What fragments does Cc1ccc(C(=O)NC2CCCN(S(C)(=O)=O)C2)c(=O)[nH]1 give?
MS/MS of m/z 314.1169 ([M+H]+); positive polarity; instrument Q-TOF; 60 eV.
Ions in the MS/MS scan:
strong (>30%): 136.040 [C7H6NO2+] 108.045 [C6H6NO+] 80.050 [C5H6N+]
medium (5-30%): 84.081 [C5H10N+] 135.056 [C7H7N2O+]
weak (<5%): 117.046 [C7H5N2+] 107.061 [C6H7N2+] 90.034 [C6H4N+]
CCS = 167.7
